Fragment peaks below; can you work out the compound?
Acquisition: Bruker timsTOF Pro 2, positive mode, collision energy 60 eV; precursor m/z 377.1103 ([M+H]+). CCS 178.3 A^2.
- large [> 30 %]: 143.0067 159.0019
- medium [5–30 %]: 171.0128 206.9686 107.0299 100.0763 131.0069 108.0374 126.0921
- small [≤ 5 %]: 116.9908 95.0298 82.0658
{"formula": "C16H22ClFN2O3S", "smiles": "Cc1cc(S(=O)(=O)N2CCCC2CN2CCOCC2)c(Cl)cc1F"}
